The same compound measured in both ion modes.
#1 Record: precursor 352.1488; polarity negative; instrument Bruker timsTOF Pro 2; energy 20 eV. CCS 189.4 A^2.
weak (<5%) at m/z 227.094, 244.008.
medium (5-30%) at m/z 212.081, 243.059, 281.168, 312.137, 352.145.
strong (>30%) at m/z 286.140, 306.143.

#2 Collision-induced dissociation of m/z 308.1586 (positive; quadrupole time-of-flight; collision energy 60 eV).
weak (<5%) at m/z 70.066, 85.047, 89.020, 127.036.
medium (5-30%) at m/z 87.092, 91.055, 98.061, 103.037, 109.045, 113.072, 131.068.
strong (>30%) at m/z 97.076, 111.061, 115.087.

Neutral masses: 307.1506 from 352.1488 as [M+HCOO]-; 307.1513 from 308.1586 as [M+H]+.
{"formula": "C13H20F3N3O2", "fragments": "from the [M+HCOO]- precursor, 306.143 C13H19F3N3O2-", "smiles": "CN1CCC(NC(=O)NC2CCCC(C(F)(F)F)C2)C1=O"}
